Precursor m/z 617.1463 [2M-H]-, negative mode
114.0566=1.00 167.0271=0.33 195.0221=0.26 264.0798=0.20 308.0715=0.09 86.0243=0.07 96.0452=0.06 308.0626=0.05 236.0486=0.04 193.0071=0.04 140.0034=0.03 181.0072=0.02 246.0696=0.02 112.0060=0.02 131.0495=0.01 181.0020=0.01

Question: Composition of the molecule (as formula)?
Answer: C15H16ClNO4
Question: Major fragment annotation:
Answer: 264.0798 C14H15ClNO2-, 195.0221 C10H8ClO2-, 167.0271 C9H8ClO-, 114.0566 C5H8NO2-, 86.0243 C3H4NO2-
Question: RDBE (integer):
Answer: 8
Question: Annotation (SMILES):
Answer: O=C(NC1(C(=O)O)CCC1)C1COc2ccc(Cl)cc2C1
Question: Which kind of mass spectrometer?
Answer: Bruker timsTOF Pro 2
Question: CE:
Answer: 60 eV
Question: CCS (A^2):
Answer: 244.7
